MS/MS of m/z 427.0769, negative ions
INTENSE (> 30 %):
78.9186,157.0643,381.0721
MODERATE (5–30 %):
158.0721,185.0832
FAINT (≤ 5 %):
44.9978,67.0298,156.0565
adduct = [M+HCOO]-
neutral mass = 382.0793
formula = C19H19BrN4
fragments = 381.0721 C19H18BrN4-; 157.0643 C9H7N3-; 78.9186 Br-
groups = secondary amine, benzene ring, pyridine, imidazole, aryl bromide
smiles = Brc1cccc(C2(CNC(c3cccnc3)c3ncc[nH]3)CC2)c1
instrument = Orbitrap ID-X, MSn scans merged into one pseudo-MS2
collision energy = NCE 15/20/40/60 merged
